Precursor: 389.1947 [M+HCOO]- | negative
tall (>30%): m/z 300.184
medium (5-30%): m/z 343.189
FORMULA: C17H24N6O2
FRAGMENTS: 343.189 C17H23N6O2-, 300.184 C16H22N5O-
SMILES: CC(C)CC(NC(N)=O)C(=O)NCc1ccc(Cn2cncn2)cc1
INSTRUMENT: Bruker timsTOF Pro 2
COLLISION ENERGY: 20 eV
CCS: 199.8
